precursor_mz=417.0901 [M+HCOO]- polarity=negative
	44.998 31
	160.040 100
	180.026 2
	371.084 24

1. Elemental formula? C19H14F2N2O4
2. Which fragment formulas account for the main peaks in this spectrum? 371.084 C19H13F2N2O4-, 44.998 CHO2-
3. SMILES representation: O=C(CNC(=O)c1ccccc1)OCc1cc(-c2ccc(F)cc2F)on1
4. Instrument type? Orbitrap ID-X
5. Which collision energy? 15% (normalized)
